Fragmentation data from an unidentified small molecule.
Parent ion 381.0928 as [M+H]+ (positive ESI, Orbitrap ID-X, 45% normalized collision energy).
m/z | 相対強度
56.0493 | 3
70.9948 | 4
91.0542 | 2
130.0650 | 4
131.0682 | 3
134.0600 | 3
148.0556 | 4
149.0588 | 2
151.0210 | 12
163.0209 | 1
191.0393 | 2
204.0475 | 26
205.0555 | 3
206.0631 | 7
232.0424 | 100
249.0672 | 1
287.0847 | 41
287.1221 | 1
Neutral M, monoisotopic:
380.0864
Proposed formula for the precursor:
C17H21N2O4S2+
For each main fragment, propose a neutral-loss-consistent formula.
287.0847 C15H15N2O2S+; 232.0424 C12H10NO2S+; 204.0475 C11H10NOS+
Suggest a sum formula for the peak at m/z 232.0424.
C12H10NO2S+
Loss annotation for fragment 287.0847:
C2H6O2S
Candidate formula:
C17H20N2O4S2
Sum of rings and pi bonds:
9
Into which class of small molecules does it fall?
Amino acids, peptides, and analogues
Which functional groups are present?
carboxylic acid, amide, methoxy, thioether, benzene ring, thiazole
Exam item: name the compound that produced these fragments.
(2S)-2-[[2-(3-methoxyphenyl)-4-methyl-1,3-thiazole-5-carbonyl]amino]-4-methylsulfanylbutanoic acid
Please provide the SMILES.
COc1cccc(-c2nc(C)c(C(=O)NC(CCSC)C(=O)O)s2)c1
